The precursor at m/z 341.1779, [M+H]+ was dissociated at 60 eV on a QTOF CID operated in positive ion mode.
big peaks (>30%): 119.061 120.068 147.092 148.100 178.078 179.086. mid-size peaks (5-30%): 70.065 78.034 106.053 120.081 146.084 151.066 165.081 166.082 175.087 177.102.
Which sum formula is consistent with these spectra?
C19H21FN4O
Substructures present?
amide, aniline nitrogen, benzene ring, pyridine, pyrrolidine, aryl fluoride
SMILES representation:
CN1CCN(C(=O)c2ccc(N3CCCC3)nc2)c2cc(F)ccc21
